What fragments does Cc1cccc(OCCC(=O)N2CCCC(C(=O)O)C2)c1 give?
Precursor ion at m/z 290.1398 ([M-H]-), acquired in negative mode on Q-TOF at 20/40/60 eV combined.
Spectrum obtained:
- S [> 30 %]: 107.050 [C7H7O-]; 182.082 [C9H12NO3-]
- M [5–30 %]: 138.092 [C8H12NO-]
- W [≤ 5 %]: 106.042 [C7H6O-]; 290.140 [C16H20NO4-]; 92.027 [C6H4O-]
Collision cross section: 170.9
